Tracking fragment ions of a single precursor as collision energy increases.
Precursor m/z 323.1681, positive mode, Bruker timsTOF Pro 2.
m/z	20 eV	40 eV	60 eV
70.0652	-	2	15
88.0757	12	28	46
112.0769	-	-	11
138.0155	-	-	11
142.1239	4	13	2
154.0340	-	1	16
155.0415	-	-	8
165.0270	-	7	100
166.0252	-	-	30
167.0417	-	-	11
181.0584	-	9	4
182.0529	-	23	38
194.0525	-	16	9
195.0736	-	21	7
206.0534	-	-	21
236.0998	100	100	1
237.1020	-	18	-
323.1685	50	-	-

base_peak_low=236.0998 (C12H12F2N3+); base_peak_high=165.0270 (C8H3F2N2+)
ADDUCT: [M+H]+
FRAGMENTS: 236.0998 C12H12F2N3+, 194.0525 C9H6F2N3+, 182.0529 C8H6F2N3+, 167.0417 C8H5F2N2+, 165.0270 C8H3F2N2+, 142.1239 C8H16NO+, 112.0769 C6H10NO+, 88.0757 C4H10NO+
FORMULA: C16H20F2N4O
SMILES: CC(C)(CNc1cnc2cc(F)c(F)cc2n1)N1CCOCC1
